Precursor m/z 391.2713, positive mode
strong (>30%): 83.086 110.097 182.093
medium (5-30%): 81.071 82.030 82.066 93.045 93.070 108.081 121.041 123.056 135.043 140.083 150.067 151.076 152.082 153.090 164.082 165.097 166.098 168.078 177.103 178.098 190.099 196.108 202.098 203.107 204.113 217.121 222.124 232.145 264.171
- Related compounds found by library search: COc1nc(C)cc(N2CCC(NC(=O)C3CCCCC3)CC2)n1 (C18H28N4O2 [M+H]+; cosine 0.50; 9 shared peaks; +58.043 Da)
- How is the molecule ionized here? [M+H]+
- What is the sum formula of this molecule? C21H34N4O3
- Functional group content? amide; methoxy; piperidine; pyrimidine
- Give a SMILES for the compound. COCc1nc(OC)cc(N2CCC(C(C)NC(=O)C3(C)CCCC3)CC2)n1
- Which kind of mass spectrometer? Bruker timsTOF Pro 2
- CE: 60 eV
- Collision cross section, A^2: 200.2
